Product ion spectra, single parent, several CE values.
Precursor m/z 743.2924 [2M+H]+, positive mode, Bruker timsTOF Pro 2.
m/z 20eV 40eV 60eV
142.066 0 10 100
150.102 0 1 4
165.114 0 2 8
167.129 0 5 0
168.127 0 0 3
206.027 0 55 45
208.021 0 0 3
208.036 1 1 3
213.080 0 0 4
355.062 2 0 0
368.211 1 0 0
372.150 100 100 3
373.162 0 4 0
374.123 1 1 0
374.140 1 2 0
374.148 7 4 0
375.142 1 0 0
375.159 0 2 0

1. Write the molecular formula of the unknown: C18H21N5O2S
2. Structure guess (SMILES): S(=O)(=O)(Cc1cccc2cccnc12)NC1CCCn2nc(CC)nc21
